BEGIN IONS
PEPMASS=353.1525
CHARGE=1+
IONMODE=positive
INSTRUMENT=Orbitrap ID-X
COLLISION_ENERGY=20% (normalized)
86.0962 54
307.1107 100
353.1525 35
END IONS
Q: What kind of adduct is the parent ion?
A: [M+H]+
Q: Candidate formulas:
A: C17H24N2O4S (-1.3 ppm), C17H22ClFN4O (-4.0 ppm), C14H25FN2O5S (-4.5 ppm), C10H21F5N6S (-4.6 ppm); 36 CHNOPSFCl formulas within 5 ppm
Q: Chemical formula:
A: C17H24N2O4S
Q: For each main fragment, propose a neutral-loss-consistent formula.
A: 307.1107 C15H19N2O3S+; 86.0962 C5H12N+
Q: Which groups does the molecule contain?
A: ester, amide, ketone, tertiary amine, thiophene
Q: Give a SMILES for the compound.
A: CCOC(=O)c1c(NC(=O)CN(CC)CC)sc2c1CCCC2=O
Q: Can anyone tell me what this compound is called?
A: ethyl 2-{[(diethylamino)acetyl]amino}-7-oxo-4,5,6,7-tetrahydro-1-benzothiophene-3-carboxylate
